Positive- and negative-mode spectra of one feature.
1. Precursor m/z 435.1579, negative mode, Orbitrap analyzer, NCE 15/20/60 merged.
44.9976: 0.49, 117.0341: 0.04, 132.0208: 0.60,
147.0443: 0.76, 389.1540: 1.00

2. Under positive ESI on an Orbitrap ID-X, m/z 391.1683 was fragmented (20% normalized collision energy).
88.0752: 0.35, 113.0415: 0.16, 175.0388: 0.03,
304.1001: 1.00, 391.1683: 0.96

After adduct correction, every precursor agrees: 390.1597 from 435.1579 as [M+HCOO]-; 390.1610 from 391.1683 as [M+H]+.
{"formula": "C20H26N2O4S", "fragments": "from the [M+H]+ precursor, 304.1001 C16H18NO3S+, 175.0388 C10H7O3+, 113.0415 C6H9S+, 88.0752 C4H10NO+", "smiles": "COc1cccc2cc(C(=O)NCC3(N4CCOCC4)CCSCC3)oc12"}
